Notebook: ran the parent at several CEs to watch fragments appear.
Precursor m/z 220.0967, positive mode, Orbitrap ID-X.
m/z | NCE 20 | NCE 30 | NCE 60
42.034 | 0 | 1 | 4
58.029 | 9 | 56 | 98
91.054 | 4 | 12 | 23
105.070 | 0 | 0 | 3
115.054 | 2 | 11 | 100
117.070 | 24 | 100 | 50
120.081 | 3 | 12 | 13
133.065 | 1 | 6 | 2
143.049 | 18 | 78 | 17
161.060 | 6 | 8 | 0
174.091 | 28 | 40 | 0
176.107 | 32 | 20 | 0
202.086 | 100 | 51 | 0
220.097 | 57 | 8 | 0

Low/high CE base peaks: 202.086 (C12H12NO2+) / 115.054 (C9H7+).
- Precursor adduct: [M+H]+
- What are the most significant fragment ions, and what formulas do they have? 202.086 C12H12NO2+, 176.107 C11H14NO+, 174.091 C11H12NO+, 143.049 C10H7O+, 120.081 C8H10N+, 117.070 C9H9+, 115.054 C9H7+, 91.054 C7H7+
- Deduce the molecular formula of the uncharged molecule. C12H13NO3
- Annotated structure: N1(C)C(=O)CC(C(=O)O)C1c1ccccc1
